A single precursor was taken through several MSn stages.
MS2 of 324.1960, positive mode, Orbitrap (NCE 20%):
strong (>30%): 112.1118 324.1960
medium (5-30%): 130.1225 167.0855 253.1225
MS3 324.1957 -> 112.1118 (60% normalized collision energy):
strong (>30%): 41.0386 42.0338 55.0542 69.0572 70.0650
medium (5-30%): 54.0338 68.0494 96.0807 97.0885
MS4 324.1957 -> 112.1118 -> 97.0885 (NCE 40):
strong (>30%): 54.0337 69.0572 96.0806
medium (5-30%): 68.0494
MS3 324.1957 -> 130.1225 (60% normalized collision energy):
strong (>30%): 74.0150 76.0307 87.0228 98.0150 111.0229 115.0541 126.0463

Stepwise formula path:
C21H26NO2+ -(C14H12O2)-> C7H14N+ -(CH3)-> C6H11N+
C21H26NO2+ -(C14H10O)-> C7H16NO+
- Ion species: [M+H]+
- Anyone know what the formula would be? C21H25NO2
- Annotated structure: CC(CN1CCCC1)OC(=O)C(c1ccccc1)c1ccccc1
